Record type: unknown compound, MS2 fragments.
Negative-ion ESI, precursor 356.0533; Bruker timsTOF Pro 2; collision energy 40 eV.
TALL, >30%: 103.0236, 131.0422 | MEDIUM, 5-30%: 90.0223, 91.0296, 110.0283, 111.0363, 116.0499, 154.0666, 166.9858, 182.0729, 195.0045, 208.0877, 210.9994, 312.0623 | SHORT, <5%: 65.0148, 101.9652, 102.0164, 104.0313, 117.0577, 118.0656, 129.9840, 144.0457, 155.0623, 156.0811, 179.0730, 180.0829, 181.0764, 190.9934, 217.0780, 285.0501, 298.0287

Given [M-H]-, one obtains M = 356.0533 + 1.0073 = 357.0606 Da.
formula_candidates=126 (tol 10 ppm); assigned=C14H13F2N3O4S; error=+3.1 ppm; rdbe=9
Explaining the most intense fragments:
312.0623 C13H12F2N3O2S-, loss of carbon dioxide (CO2)
195.0045 C5H5F2N2O2S-, loss of C9H7NO2
131.0422 C5H5F2N2-, loss of C9H7NO4S
111.0363 C5H4FN2-, loss of C9H8FNO4S
90.0223 C5H2N2-, loss of C9H10F2NO4S
Fragment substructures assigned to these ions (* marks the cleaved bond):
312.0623 *c1cccc2c1N(S(=O)(=O)c1cnn(CC(F)F)c1)CC2
195.0045 *S(=O)(=O)c1cnn(CC(F)F)c1
131.0422 *c1cnn(CC(F)F)c1
Identified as O=C(O)c1cccc2c1N(S(=O)(=O)c1cnn(CC(F)F)c1)CC2 (molecular formula C14H13F2N3O4S).
